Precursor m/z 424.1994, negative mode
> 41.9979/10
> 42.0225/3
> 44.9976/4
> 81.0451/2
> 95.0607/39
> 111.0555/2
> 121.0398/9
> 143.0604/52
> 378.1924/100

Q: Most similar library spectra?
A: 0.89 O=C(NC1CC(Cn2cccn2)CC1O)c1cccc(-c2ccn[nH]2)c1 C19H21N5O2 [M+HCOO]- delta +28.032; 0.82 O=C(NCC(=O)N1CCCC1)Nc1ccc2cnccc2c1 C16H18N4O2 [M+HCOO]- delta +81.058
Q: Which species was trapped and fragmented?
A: [M+HCOO]-
Q: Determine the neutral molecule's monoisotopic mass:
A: 379.2008
Q: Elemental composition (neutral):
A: C21H25N5O2
Q: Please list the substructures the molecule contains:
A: amide, alcohol, benzene ring, imidazole, pyrazole
Q: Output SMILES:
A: Cc1cc(CC(=O)NC2CC(Cn3ccnc3-c3ccccc3)CC2O)n[nH]1
Q: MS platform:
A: Orbitrap ID-X
Q: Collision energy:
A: stepped or merged NCE 15/20/60
